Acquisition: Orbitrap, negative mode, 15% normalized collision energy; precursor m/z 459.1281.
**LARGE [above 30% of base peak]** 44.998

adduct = [M+HCOO]-
formula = C22H22O8
fragments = 44.998 CHO2-
smiles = COc1cc(C2c3cc4c(cc3C(O)C3COC(=O)C23)OCO4)cc(OC)c1OC
name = podophyllotoxin
reported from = Sinopodophyllum hexandrum, Podophyllum peltatum, Dysosma pleiantha and 36 more
